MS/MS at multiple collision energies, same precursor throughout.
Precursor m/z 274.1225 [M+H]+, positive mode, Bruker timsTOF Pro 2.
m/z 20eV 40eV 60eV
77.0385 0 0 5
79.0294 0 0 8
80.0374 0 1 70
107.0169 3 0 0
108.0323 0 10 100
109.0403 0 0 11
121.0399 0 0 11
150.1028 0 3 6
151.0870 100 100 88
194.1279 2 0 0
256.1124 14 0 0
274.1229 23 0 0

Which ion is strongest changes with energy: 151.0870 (C8H11N2O+) at the low end, 108.0323 (C5H4N2O+) at the high end.
Formula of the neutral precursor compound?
C11H19N3O3S
Proposed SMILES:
CC(C)Cc1cc(C(=O)NCCS(C)(=O)=O)[nH]n1
What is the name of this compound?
N-(2-methanesulfonylethyl)-3-(2-methylpropyl)-1H-pyrazole-5-carboxamide
